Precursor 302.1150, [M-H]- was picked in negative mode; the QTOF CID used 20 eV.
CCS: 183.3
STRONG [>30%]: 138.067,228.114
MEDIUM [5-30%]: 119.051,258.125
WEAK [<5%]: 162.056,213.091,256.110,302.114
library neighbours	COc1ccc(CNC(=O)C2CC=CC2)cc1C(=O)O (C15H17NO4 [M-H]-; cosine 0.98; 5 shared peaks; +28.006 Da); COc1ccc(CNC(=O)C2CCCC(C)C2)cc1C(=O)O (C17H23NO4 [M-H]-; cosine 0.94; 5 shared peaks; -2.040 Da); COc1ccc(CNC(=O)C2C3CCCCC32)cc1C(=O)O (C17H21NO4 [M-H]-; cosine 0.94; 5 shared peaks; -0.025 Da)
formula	C15H17N3O4
smiles	COc1ccc(CNC(=O)c2cc(C)nn2C)cc1C(=O)O
